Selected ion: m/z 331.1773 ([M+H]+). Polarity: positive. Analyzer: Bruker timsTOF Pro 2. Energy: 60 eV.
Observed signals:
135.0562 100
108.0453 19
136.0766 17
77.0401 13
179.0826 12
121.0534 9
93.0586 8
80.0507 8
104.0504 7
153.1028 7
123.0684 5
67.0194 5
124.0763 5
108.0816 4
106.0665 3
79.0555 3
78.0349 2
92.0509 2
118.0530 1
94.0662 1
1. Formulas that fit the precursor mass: C17H22N4O3 (+2.5 ppm), C15H24F2N4S (+3.2 ppm), C17H30O2S2 (+3.9 ppm), C13H26F3N2O2P (+4.9 ppm); 39 CHNOPSFCl formulas within 10 ppm
2. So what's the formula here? C17H22N4O3
3. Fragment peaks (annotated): 179.0826 C9H11N2O2+, 136.0766 C8H10NO+, 135.0562 C7H7N2O+, 108.0453 C6H6NO+, 77.0401 C6H5+
4. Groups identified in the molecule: amide; methoxy; pyridine; pyrazole
5. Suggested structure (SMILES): COc1ccc(CCNC(=O)c2n[nH]c3c2CC(C)OC3C)cn1
6. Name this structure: rac-(5R,7S)-N-[2-(6-methoxypyridin-3-yl)ethyl]-5,7-dimethyl-1H,4H,5H,7H-pyrano[3,4-c]pyrazole-3-carboxamide
